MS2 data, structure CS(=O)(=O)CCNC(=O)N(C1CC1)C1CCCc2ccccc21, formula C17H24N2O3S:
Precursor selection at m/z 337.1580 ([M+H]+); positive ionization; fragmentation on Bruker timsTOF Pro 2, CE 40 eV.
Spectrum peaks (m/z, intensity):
mz,intensity,formula
131.086,100,C10H11+
124.043,15,C3H10NO2S+
91.055,11,C7H7+
129.071,4,C10H9+
107.017,3,C3H7O2S+
116.062,2,C9H8+
CCS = 175.5
